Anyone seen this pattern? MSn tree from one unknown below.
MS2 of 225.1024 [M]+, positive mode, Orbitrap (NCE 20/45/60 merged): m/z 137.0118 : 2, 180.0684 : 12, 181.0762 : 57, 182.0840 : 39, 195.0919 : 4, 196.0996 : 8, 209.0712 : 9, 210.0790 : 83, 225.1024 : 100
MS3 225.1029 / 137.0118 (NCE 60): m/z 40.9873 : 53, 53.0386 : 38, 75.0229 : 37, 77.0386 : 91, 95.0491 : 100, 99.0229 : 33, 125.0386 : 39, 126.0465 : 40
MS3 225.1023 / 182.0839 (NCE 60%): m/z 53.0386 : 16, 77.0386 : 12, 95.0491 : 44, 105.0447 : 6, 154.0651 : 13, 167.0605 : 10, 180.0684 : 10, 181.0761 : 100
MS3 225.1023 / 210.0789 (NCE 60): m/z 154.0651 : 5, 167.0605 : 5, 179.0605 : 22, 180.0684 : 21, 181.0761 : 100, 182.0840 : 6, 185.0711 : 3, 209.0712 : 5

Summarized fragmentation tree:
C14H13N2O+, minus C2H3O gives C12H10N2+
C14H13N2O+, minus CH3 gives C13H10N2O+
Question: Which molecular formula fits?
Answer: C14H13N2O+
Question: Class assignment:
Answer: Benzodiazines
Question: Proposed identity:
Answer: 1-methoxy-5-methylphenazin-5-ium
Question: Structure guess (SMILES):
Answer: COc1cccc2c1nc1ccccc1[n+]2C
